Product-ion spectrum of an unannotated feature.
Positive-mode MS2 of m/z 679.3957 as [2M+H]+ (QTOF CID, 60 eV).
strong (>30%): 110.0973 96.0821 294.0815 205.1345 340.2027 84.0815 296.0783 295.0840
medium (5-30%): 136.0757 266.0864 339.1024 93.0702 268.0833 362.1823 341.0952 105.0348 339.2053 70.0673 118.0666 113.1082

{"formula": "C20H25N3O2", "groups": "amide; nitrile; benzene ring; piperidine; pyrrolidine", "smiles": "CN(C(=O)c1ccccc1)C1CC2CCC(C1)N2C(=O)CCCC#N", "name": "N-[8-(4-cyanobutanoyl)-8-azabicyclo[3.2.1]octan-3-yl]-N-methylbenzamide"}
